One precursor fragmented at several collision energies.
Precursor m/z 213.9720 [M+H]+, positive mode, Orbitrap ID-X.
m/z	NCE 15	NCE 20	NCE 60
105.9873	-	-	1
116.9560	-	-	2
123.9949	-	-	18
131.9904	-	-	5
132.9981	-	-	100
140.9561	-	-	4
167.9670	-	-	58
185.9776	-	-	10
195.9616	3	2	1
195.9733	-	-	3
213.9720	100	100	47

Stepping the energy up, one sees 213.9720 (C8H5ClNO2S+) lose its lead to 132.9981 (C7H3NS+).
1. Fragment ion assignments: 185.9776 C7H5ClNOS+; 167.9670 C7H3ClNS+; 132.9981 C7H3NS+
2. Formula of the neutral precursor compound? C8H4ClNO2S
3. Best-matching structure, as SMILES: n1cc(Cl)cc2scc(C(=O)O)c12
